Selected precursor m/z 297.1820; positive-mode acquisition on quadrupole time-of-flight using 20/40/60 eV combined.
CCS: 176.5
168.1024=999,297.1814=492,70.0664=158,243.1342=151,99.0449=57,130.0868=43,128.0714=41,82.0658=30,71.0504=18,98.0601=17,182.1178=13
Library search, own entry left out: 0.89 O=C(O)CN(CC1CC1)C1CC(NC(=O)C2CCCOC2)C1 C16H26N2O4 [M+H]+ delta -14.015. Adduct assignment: [M+H]+. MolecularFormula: C15H24N2O4. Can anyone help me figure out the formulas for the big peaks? 243.1342 C11H19N2O4+, 168.1024 C9H14NO2+, 70.0664 C4H8N+. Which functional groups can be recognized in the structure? carboxylic acid, amide, tertiary amine. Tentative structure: O=C(O)CN(CC1CC1)C1CC(NC(=O)C2CCOC2)C1.
